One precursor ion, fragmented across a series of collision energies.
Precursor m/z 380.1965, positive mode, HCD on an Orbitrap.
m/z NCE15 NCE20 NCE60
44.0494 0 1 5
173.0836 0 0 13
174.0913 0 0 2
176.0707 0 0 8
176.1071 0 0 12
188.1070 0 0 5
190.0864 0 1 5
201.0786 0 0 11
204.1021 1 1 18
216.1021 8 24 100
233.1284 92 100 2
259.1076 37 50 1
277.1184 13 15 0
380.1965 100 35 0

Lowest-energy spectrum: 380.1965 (C22H26N3O3+) on top. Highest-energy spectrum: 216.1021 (C13H14NO2+) on top.
{"adduct": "[M+H]+", "formula": "C22H25N3O3", "smiles": "c12ccc(OC)cc1C1(CCN(C(=O)NCCc3ccccc3)C1)C(=O)N2C", "name": "5-METHOXY-1-METHYL-2-OXO-N-(2-PHENYLETHYL)-1,2-DIHYDROSPIRO[INDOLE-3,3'-PYRROLIDINE]-1'-CARBOXAMIDE"}
